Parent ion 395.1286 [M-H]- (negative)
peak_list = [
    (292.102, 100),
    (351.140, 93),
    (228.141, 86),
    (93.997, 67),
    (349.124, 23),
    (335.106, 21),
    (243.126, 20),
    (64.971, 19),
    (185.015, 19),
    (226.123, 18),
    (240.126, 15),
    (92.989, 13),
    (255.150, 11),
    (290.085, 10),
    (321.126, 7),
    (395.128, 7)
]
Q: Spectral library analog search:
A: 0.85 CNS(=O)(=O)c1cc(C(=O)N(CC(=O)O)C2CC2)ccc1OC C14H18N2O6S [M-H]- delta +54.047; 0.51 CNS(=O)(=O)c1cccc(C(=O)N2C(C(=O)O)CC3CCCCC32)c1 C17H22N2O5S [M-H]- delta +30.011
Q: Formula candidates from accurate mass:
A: C16H24ClF3N4S (-0.9 ppm), C18H24N2O6S (+0.9 ppm), C27H16N4 (-4.1 ppm), C27H18F2O (+8.3 ppm), C23H24O4S (-9.2 ppm); 162 CHNOPSFCl formulas within 10 ppm
Q: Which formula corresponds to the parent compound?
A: C18H24N2O6S
Q: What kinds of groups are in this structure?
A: carboxylic acid, amide, methoxy, sulfonamide, benzene ring, pyrrolidine
Q: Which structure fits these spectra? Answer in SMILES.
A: CNS(=O)(=O)c1cc(C(=O)N2C(C(=O)O)CC3CCCCC32)ccc1OC
Q: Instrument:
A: Bruker timsTOF Pro 2
Q: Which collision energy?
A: 40 eV
Q: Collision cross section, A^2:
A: 189.1
